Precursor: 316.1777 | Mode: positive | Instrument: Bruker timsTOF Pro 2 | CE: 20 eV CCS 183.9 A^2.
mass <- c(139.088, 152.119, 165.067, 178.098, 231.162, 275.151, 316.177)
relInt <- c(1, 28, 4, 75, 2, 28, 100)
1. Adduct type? [M+H]+
2. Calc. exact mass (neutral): 315.1695
3. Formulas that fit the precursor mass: C11H24F3N5S (-0.1 ppm), C16H21N5O2 (+2.9 ppm), C9H26FN7S2 (+9.2 ppm); 24 CHNOPSFCl formulas within 10 ppm
4. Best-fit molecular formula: C16H21N5O2
5. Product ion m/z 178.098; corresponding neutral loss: C7H10N2O
6. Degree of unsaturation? 9
7. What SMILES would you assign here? Cc1noc(C2CC2)c1NC(=O)Nc1ccc(C(C)(C)C)nn1
